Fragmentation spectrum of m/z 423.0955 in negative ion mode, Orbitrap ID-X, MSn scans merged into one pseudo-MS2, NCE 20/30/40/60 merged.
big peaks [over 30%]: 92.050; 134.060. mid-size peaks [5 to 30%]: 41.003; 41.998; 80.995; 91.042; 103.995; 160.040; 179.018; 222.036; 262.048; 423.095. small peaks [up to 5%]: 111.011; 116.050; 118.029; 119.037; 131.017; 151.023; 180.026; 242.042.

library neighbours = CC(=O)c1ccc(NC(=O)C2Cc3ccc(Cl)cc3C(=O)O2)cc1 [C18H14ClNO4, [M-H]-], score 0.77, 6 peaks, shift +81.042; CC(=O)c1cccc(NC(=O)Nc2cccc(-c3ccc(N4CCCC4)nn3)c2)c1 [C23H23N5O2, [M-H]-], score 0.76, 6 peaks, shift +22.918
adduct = [M-H]-
formula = C20H16F4N2O4
fragments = 134.060 C8H8NO-, 92.050 C6H6N-, 91.042 C6H5N-, 80.995 C2F3-, 41.998 CNO-
diagnostic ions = 41.998 = cyanate
rdbe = 12
name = N,N'-bis(4-acetylphenyl)-2,2,3,3-tetrafluorobutanediamide
smiles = CC(=O)c1ccc(NC(=O)C(F)(F)C(F)(F)C(=O)Nc2ccc(C(C)=O)cc2)cc1
